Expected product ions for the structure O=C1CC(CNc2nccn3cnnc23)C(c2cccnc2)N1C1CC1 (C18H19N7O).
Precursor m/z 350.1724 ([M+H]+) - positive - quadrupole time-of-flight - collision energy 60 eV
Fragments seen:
30-100%	94.040	118.065 [C8H8N+]	121.051 [C5H5N4+]	130.065 [C9H8N+]	148.062 [C6H6N5+]
5-30%	77.039 [C6H5+]	91.055	92.050 [C6H6N+]	103.055 [C8H7+]	117.057 [C8H7N+]	146.060 [C9H8NO+]	174.078 [C8H8N5+]
